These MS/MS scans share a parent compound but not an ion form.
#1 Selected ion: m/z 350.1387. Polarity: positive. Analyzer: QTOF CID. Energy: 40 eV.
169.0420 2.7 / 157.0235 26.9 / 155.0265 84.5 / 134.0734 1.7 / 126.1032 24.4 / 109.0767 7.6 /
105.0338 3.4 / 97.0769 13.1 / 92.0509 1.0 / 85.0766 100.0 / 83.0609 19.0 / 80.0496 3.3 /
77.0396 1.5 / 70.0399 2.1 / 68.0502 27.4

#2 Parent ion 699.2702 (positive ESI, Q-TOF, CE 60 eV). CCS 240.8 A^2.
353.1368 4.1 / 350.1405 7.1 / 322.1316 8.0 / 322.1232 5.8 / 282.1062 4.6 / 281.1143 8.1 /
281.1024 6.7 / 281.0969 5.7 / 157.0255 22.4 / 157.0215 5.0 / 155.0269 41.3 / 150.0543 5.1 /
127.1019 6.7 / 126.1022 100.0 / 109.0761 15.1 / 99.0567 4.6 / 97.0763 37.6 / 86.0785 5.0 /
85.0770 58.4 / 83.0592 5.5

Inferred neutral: 349.1314 from 350.1387 as [M+H]+, 349.1315 from 699.2702 as [2M+H]+
Molecular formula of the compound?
C16H20ClN5O2
Peak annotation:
from the [M+H]+ precursor, 155.0265 C8H8ClO+, 97.0769 C5H9N2+, 85.0766 C4H9N2+, 83.0609 C4H7N2+, 68.0502 C4H6N+
Title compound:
1-[(3R,4S)-3-amino-4-(1H-1,2,3-triazol-1-yl)pyrrolidin-1-yl]-3-(3-chloro-4-methoxyphenyl)propan-1-one
Translate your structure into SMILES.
Clc1cc(CCC(=O)N2CC(N)C(n3ccnn3)C2)ccc1OC
